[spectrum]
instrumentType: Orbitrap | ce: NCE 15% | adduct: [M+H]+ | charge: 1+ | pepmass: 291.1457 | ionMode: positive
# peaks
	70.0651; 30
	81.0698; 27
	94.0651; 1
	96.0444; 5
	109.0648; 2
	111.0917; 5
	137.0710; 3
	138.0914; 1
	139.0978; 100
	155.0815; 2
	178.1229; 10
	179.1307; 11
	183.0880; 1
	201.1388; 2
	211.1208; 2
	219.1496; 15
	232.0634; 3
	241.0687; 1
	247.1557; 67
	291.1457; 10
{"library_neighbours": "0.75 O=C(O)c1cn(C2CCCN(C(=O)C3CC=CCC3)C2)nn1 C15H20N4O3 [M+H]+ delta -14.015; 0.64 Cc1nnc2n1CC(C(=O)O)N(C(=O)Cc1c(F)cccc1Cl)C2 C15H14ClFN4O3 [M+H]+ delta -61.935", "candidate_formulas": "C14H18N4O3 (+1.8 ppm), C14H26O2S2 (+3.5 ppm), C10H22F3N2O2P (+4.6 ppm); 10 CHNOPSFCl formulas within 5 ppm", "formula": "C14H18N4O3", "diagnostic_ions": "70.0651 = pyrrolinium (proline/pyrrolidine immonium)", "smiles": "O=C(O)c1cn(C2CCN(C(=O)C3CC=CCC3)C2)nn1"}
